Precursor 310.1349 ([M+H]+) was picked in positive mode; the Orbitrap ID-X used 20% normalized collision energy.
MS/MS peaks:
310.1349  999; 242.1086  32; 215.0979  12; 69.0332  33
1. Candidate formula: C18H16FN3O
2. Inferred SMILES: Cc1ccn2c(NC(=O)C3CC3)c(-c3ccc(F)cc3)nc2c1
